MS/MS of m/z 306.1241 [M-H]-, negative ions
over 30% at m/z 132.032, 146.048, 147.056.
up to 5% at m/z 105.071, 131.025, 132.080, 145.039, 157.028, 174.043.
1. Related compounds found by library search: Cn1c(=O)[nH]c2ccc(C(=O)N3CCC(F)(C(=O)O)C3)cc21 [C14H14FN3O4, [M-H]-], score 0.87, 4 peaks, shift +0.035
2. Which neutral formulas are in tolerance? C8H15F2N9O2 (-1.0 ppm), C18H17N3O2 (-2.3 ppm), C14H13N9 (+6.5 ppm), C12H19F2N3O4 (-9.7 ppm); 30 CHNOPSFCl formulas within 10 ppm
3. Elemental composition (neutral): C18H17N3O2
4. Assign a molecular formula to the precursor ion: C18H16N3O2-
5. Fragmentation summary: 147.056 C8H7N2O-; 146.048 C8H6N2O-; 132.032 C7H4N2O-
6. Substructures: amide, benzene ring, imidazole
7. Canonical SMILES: Cn1c(=O)[nH]c2ccc(C(=O)NCC3Cc4ccccc43)cc21
8. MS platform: Bruker timsTOF Pro 2
9. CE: 40 eV
10. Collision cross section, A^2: 200.3
